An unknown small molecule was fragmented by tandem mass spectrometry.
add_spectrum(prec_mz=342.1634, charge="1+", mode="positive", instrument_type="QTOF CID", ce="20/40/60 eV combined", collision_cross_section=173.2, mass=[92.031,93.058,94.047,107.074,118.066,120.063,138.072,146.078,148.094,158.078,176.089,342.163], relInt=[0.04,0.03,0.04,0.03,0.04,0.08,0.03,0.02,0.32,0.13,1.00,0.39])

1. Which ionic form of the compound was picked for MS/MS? [M+H]+
2. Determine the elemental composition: C16H21F2N3O3
3. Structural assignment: NC(=O)COc1cccc(NC(=O)C2CCN(CC(F)F)CC2)c1
